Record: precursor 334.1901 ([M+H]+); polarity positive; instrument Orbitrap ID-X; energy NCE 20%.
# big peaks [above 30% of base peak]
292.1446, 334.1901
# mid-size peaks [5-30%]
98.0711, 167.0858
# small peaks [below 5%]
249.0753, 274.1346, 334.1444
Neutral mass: 333.1841
Identify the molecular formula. C21H23N3O
Please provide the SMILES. c1ccccc1C(C(=O)Nc1cc(C)nn1C(C)C)c1ccccc1
